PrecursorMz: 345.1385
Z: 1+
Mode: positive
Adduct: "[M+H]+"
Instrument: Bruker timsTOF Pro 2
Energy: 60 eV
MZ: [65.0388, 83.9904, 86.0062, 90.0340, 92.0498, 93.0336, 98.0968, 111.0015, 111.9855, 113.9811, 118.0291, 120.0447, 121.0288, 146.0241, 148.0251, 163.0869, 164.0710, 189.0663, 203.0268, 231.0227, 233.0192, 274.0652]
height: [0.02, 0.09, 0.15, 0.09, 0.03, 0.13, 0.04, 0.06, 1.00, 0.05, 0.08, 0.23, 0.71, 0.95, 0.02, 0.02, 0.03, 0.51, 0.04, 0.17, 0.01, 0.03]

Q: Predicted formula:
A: C17H20N4O2S
Q: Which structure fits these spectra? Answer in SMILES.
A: s1cnc(C(=O)Nc2ccc(C(=O)NCCN3CCCC3)cc2)c1
